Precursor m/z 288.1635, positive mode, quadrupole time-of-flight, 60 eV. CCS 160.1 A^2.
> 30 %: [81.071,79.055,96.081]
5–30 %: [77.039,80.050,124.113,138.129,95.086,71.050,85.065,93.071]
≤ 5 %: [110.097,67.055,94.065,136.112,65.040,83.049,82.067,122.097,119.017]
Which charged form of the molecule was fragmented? [M+H]+. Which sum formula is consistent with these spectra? C14H25NO3S. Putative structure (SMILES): S(=O)(=O)(CC1CCCO1)N1C(C)CC2CCCCC21.
